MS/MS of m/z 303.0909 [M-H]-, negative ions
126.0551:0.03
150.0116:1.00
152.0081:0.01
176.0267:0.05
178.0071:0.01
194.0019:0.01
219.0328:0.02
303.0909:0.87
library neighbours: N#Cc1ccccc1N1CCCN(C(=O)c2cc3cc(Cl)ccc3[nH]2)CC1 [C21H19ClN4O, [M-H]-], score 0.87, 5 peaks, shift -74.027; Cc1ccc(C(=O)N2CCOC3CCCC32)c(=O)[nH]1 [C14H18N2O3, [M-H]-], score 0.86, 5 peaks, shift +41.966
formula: C16H17ClN2O2
smiles: O=C(c1[nH]c2ccccc2c1Cl)N1CCOC2CCCC21
instrument: Bruker timsTOF Pro 2
collision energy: 20/40/60 eV combined
ccs: 170.8
